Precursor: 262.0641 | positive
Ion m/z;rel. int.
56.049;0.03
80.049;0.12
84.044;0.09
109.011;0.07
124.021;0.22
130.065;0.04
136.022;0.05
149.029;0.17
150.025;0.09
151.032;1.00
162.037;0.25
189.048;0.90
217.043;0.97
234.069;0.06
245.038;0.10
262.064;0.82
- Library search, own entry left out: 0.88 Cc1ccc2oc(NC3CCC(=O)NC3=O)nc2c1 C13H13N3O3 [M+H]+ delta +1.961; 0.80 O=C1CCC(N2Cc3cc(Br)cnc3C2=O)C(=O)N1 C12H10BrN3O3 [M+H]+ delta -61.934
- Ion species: [M+H]+
- What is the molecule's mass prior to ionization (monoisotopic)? 261.0572
- Formula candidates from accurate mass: C12H11N3O2S (-1.4 ppm), C6H10F3N3O5 (-1.7 ppm), C10H5F2N7 (-2.4 ppm), C5H14ClFN5O2P (+4.0 ppm); 17 CHNOPSFCl formulas within 5 ppm
- Identify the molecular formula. C12H11N3O2S
- Note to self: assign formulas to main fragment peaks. 217.043 C11H9N2OS+, 189.048 C10H9N2S+, 151.032 C7H7N2S+
- Assigned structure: O=C1CCC(Nc2nc3ccccc3s2)C(=O)N1
- Instrument: Orbitrap ID-X
- CE: stepped or merged NCE 20/30/60
